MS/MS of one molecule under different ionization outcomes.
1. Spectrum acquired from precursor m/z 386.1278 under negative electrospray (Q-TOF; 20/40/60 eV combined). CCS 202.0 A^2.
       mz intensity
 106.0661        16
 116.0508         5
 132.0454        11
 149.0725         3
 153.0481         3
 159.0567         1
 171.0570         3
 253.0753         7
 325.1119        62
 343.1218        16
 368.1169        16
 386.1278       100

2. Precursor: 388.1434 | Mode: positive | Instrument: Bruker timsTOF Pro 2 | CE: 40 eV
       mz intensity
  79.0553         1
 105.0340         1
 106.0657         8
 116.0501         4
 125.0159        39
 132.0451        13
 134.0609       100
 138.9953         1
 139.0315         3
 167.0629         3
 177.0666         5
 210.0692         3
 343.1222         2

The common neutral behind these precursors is 387.1351 from 386.1278 as [M-H]-; 387.1361 from 388.1434 as [M+H]+.
Q: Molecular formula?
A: C20H22ClN3O3
Q: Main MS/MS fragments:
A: from the [M-H]- precursor, 368.1169 C20H19ClN3O2-, 343.1218 C19H20ClN2O2-, 325.1119 C19H18ClN2O-, 132.0454 C8H6NO-, 106.0661 C7H8N-
Q: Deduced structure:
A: O=C(NCC(C)(C)c1cccc(Cl)c1)C(=O)Nc1ccccc1CC(N)=O
Q: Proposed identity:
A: N-[2-(carbamoylmethyl)phenyl]-N'-[2-(3-chlorophenyl)-2-methylpropyl]ethanediamide
